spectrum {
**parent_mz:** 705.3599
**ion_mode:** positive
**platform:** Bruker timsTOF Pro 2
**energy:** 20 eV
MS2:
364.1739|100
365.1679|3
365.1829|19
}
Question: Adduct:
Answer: [2M+Na]+
Question: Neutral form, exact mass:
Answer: 341.1852
Question: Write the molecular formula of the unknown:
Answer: C18H23N5O2
Question: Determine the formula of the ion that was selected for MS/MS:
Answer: C36H46N10NaO4+
Question: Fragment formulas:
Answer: 364.1739 C18H23N5NaO2+
